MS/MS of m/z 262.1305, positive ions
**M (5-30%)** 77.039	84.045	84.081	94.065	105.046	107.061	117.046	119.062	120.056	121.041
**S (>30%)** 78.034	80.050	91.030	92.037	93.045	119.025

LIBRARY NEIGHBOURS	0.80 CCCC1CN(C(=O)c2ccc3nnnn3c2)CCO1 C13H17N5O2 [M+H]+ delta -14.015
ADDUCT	[M+H]+
CANDIDATE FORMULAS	C12H15N5O2 (+2.5 ppm), C11H20ClN3O2 (-4.5 ppm), C7H16ClN9 (+5.8 ppm), C11H19NO6 (+7.6 ppm); 11 CHNOPSFCl formulas within 10 ppm
FORMULA	C12H15N5O2
FRAGMENTS	94.065 C6H8N+; 84.081 C5H10N+; 84.045 C4H6NO+; 80.050 C5H6N+; 78.034 C5H4N+
SMILES	CC1CN(C(=O)c2ccc3nnnn3c2)CCCO1
NAME	2-methyl-4-{[1,2,3,4]tetrazolo[1,5-a]pyridine-6-carbonyl}-1,4-oxazepane
INSTRUMENT	Bruker timsTOF Pro 2
COLLISION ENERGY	60 eV
CCS	162.6
